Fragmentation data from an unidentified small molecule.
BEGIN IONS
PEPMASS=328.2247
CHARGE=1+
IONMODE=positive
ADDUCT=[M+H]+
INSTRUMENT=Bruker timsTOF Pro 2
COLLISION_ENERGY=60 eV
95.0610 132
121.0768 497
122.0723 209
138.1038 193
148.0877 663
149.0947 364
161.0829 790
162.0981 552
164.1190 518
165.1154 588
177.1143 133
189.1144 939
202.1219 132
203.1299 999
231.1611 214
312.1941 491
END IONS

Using [M+H]+, the arithmetic 328.2247 - 1.0073 gives 327.2174 Da for M.
The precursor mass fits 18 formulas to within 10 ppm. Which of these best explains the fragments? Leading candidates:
C17H25N7 +0.9 ppm, 93%
C14H26FN7O -2.6 ppm, 53%
C16H29N3O4 +4.9 ppm, 73%
C21H29NO2 -7.4 ppm, 44%
Given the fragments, C17H25N7 is the most plausible formula (+0.9 ppm; RDBE 9).
Interpreting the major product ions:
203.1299 C11H15N4+, loss of C6H11N3
189.1144 C10H13N4+, loss of C7H13N3
165.1154 C8H13N4+, loss of C9H13N3
164.1190 C9H14N3+, loss of C8H12N4
161.0829 C8H9N4+, loss of C9H17N3
148.0877 C8H10N3+, loss of C9H16N4
121.0768 C7H9N2+, loss of C10H17N5
Compound: CC(C)c1nc2n(n1)CC(Nc1cc(N3CCCC3)ncn1)CC2; Formula: C17H25N7
